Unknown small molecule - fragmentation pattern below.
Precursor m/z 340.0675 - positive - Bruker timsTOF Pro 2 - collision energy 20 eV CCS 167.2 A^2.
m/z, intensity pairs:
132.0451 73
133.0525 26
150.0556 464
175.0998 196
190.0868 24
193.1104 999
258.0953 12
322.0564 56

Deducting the [M+H]+ adduct from the precursor gives 340.0675 - 1.0073 = 339.0602 Da.
Candidate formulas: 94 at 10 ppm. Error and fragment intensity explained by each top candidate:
C13H17ClF2NO3P -0.1 ppm, 100%
C15H17NO4S2 +1.0 ppm, 100%
C10H12F3N5O3S -3.2 ppm, 100%
C7H14Cl2F3N7O +3.9 ppm, 100%
C9H18N5O3PS2 +4.0 ppm, 100%
Coverage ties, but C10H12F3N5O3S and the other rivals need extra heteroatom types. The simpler C15H17NO4S2 is right (+1.0 ppm; RDBE 8).
Interpretation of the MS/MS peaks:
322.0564 C15H16NO3S2+, loss of water (H2O)
193.1104 C11H15NO2+, loss of C4H3O2S2
175.0998 C11H13NO+, loss of C4H5O3S2
150.0556 C8H8NO2+, loss of C7H10O2S2
132.0451 C8H6NO+, loss of C7H12O3S2
Possible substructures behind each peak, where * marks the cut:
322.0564 *C(=O)c1ccccc1N(CCCC)S(=O)(=O)c1ccsc1
193.1104 *N(CCCC)c1ccccc1C(=O)O
175.0998 *C(=O)c1ccccc1N(*)CCCC
150.0556 *CN(*)c1ccccc1C(=O)O
With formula C15H17NO4S2, the structure that explains the spectrum is CCCCN(c1ccccc1C(=O)O)S(=O)(=O)c1ccsc1.
